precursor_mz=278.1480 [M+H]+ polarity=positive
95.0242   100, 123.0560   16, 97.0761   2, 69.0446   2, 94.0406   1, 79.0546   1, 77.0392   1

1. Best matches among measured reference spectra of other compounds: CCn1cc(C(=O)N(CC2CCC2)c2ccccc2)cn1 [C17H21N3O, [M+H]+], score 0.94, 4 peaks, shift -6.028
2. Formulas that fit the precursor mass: C12H18F3N3O (+1.9 ppm), C9H19F4N3O2 (-2.2 ppm), C8H20N7O2P (-3.2 ppm), C10H23N5S2 (+4.5 ppm), C15H17F2N3 (+6.0 ppm); 11 CHNOPSFCl formulas within 10 ppm
3. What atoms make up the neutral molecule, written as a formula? C12H18F3N3O
4. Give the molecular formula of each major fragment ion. 123.0560 C6H7N2O+; 95.0242 C4H3N2O+
5. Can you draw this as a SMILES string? CC(C)(C)C(NC(=O)c1cnn(CC)c1)C(F)(F)F
6. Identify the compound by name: 1-ethyl-N-(1,1,1-trifluoro-3,3-dimethylbutan-2-yl)-1H-pyrazole-4-carboxamide
7. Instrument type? Bruker timsTOF Pro 2
8. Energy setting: 60 eV
9. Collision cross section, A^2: 161.0
